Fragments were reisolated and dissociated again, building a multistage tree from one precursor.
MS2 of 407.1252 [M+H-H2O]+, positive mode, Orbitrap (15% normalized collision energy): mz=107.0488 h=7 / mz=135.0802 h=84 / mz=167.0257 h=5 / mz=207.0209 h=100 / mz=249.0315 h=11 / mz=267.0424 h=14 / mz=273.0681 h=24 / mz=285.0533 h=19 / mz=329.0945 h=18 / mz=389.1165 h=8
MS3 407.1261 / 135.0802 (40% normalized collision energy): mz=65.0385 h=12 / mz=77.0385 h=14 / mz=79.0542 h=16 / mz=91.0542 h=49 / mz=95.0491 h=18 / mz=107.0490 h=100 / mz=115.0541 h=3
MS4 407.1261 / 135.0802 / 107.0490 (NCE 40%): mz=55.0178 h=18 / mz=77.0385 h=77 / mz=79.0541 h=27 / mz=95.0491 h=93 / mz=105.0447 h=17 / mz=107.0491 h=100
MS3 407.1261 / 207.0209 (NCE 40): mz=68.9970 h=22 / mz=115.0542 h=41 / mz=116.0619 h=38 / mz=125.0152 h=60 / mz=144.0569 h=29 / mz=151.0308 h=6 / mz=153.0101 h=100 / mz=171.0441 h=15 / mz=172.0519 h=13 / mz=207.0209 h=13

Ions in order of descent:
C21H24ClO6+, minus C12H13ClO5 gives C9H11O+, minus C2H4 gives C7H7O+
C21H24ClO6+, minus C10H16O4 gives C11H8ClO2+
formula	C21H25ClO7
smiles	CCOc1ccc(Cc2cc(C3(O)OC(CO)C(O)C(O)C3O)ccc2Cl)cc1
name	Dapagliflozin impurity
